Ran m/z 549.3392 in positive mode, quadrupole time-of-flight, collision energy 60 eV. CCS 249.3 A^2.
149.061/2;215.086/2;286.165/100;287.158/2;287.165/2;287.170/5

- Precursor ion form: [2M+Na]+
- What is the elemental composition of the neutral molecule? C13H21N5O
- What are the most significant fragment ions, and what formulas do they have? 286.165 C13H21N5NaO+
